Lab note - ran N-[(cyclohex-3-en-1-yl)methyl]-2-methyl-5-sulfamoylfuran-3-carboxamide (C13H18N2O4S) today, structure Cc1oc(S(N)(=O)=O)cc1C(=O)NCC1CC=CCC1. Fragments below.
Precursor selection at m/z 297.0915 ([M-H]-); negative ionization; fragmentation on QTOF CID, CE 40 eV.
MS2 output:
# MZ	Abundance (%)	label
77.9652	55	NO2S-
79.9804	100	H2NO2S-
81.0345	15	C5H5O-
134.0190	7
216.1023	4	C13H14NO2-
218.1188	12	C13H16NO2-
CCS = 181.5
